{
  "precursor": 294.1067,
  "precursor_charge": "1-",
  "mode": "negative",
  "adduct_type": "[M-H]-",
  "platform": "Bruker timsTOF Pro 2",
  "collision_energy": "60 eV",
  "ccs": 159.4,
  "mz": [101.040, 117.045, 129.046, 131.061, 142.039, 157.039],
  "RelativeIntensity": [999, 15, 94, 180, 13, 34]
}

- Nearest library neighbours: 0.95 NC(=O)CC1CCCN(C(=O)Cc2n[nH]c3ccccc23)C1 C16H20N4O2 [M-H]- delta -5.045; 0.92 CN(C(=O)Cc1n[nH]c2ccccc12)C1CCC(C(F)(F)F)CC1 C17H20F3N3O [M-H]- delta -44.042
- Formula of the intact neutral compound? C14H15F2N3O2
- For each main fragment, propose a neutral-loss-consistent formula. 157.039 C9H5N2O-, 131.061 C8H7N2-, 129.046 C8H5N2-
- In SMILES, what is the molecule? O=C(Cc1n[nH]c2ccccc12)N1CCC(OC(F)F)C1
